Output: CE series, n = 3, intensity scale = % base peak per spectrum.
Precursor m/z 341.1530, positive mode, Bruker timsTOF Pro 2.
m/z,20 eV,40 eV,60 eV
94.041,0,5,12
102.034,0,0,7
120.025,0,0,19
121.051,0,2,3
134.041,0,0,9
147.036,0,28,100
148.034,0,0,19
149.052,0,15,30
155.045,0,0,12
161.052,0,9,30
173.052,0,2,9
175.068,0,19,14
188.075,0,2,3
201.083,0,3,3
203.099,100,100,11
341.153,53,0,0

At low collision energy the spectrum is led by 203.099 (C12H12FN2+); at high energy, 147.036 (C8H4FN2+) takes over.
ADDUCT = [M+H]+
FRAGMENTS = 203.099 C12H12FN2+; 175.068 C10H8FN2+; 161.052 C9H6FN2+; 149.052 C8H6FN2+; 147.036 C8H4FN2+; 120.025 C7H3FN+
FORMULA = C17H17FN6O
SMILES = c1(N)nccnc1C(=O)NC1CCCN(c2ccc(C#N)cc2F)C1
